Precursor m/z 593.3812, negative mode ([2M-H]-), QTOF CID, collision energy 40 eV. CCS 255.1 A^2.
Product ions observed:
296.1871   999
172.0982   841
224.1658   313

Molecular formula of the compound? C16H27NO4. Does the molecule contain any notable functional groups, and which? carboxylic acid, amide. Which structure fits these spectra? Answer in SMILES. O=C(O)CCN(C(=O)CC1CCCCC1)C1CCOCC1.
